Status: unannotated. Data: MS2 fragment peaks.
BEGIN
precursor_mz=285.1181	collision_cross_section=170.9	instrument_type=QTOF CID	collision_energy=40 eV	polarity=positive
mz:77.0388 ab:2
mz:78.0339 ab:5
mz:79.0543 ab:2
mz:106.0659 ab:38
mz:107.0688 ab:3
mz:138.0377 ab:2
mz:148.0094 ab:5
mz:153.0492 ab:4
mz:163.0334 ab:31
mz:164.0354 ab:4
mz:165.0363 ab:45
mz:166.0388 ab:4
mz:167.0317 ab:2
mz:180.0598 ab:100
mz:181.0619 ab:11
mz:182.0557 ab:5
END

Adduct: [M+H]+
Formula: C15H16N4S
Groups: aniline nitrogen; pyridine; thiophene; pyrimidine
Smiles: CCc1cc2c(NC(C)c3cccnc3)ncnc2s1
Name: 6-ethyl-N-[1-(pyridin-3-yl)ethyl]thieno[2,3-d]pyrimidin-4-amine
